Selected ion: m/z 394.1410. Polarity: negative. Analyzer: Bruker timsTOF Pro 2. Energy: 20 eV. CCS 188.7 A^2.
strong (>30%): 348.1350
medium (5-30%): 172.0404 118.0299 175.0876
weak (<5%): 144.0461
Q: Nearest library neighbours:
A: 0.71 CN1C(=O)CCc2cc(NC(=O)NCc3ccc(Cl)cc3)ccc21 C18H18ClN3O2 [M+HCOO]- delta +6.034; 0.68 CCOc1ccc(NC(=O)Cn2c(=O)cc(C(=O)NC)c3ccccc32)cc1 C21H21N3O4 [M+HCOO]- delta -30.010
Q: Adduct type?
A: [M+HCOO]-
Q: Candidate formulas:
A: C20H19N3O3 (+0.4 ppm), C9H24FN5O6S (-1.0 ppm), C16H23F3NO2P (+2.7 ppm), C9H22ClF2N7O3 (-3.7 ppm), C9H21F2N5O7 (+5.4 ppm); 64 CHNOPSFCl formulas within 10 ppm
Q: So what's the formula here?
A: C20H19N3O3
Q: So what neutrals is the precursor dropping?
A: CH2O2 (formic acid from the adduct) to 348.1350
Q: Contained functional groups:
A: amide; nitrile; benzene ring
Q: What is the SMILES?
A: CC(Oc1ccccc1C#N)C(=O)N1CCCc2c(C(N)=O)cccc21
Q: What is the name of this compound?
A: 1-[2-(2-cyanophenoxy)propanoyl]-1,2,3,4-tetrahydroquinoline-5-carboxamide
